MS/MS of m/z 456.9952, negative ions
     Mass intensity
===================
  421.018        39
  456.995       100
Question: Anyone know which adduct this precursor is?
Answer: [M+Cl]-
Question: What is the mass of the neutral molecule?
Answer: 422.0259
Question: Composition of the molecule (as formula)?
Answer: C19H16Cl2N2O3S
Question: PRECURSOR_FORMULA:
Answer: C19H16Cl3N2O3S-
Question: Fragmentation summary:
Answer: 421.018 C19H15Cl2N2O3S-
Question: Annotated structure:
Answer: O=C(NCCCNC(=O)c1cccs1)c1ccc(-c2ccc(Cl)c(Cl)c2)o1
Question: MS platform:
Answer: Orbitrap ID-X
Question: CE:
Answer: 15% (normalized)
